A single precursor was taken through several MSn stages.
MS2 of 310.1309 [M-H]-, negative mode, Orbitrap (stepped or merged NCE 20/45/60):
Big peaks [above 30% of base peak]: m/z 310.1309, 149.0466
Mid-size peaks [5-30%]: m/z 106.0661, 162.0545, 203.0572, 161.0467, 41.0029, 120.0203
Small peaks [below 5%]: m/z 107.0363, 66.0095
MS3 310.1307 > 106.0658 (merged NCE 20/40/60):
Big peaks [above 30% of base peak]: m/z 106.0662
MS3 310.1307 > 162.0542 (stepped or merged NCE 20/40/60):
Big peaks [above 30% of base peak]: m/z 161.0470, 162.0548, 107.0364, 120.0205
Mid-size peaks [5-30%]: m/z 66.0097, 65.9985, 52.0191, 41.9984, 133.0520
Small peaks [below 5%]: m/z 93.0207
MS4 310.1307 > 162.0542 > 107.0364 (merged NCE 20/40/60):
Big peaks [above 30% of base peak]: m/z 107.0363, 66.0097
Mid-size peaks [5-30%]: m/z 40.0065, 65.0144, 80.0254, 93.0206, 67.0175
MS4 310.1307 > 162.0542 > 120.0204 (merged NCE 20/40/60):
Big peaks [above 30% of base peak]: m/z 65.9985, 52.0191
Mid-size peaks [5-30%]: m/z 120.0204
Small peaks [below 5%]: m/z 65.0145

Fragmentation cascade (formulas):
C16H16N5O2- -(C9H8N4O2)-> C7H8N-
C16H16N5O2- -(C9H10NO)-> C7H6N4O- -(C3H3O)-> C4H3N4-
C16H16N5O2- -(C9H10NO)-> C7H6N4O- -(C2H4N)-> C5H2N3O-
1. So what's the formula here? C16H17N5O2
2. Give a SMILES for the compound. Cc1ccc(NC(=O)CCc2c(C)nc3nc[nH]n3c2=O)cc1
